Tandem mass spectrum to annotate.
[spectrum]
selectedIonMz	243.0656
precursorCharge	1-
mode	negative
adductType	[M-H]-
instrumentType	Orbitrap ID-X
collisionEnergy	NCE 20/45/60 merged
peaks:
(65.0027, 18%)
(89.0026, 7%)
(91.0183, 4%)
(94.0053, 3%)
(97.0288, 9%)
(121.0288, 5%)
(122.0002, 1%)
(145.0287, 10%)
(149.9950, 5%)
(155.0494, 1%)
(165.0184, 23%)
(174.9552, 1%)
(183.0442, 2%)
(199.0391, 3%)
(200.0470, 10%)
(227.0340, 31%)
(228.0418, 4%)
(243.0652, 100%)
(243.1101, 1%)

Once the [M-H]- adduct is accounted for, M = 243.0656 + 1.0073 = 244.0729 Da.
Within 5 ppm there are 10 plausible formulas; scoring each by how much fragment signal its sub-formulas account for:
C12H14F2OS -1.9 ppm, 77%
C14H12O4 -2.8 ppm, 99%
C7H9FN6O3 +3.5 ppm, 53%
Fragment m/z 97.0288 (C5H5O2-) is derivable from C14H12O4 only; C12H14F2OS lacks the atoms for it.
Top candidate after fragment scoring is C14H12O4 at -2.8 ppm with RDBE 9.
Consistent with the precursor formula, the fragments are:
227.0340 C13H7O4-, loss of CH4
200.0470 C12H8O3-, loss of C2H3O
165.0184 C8H5O4-, loss of benzene (C6H6)
97.0288 C5H5O2-, loss of C9H6O2
89.0026 C6HO-, loss of C8H10O3
Which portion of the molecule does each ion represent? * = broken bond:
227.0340 *Oc1cc(O)c(C(=O)c2ccccc2)c(O)c1
165.0184 *C(=O)c1c(O)cc(OC)cc1O
Annotated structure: Cotoin (C14H12O4), COc1cc(O)c(C(=O)c2ccccc2)c(O)c1
Which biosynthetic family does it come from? Polyketides; Phloroglucinols
